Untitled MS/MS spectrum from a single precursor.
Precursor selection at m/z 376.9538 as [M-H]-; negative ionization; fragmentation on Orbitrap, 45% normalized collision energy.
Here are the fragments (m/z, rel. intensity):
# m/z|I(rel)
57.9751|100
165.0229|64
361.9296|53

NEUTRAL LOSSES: CH3 (a methyl radical) to 361.9296
FORMULA: C14H11BrN4S2
RDBE: 11
GROUPS: aniline nitrogen, thioether, benzene ring, thiazole, pyrimidine, aryl bromide
SMILES: CSc1cnc(Nc2nc(-c3ccc(Br)cc3)cs2)nc1
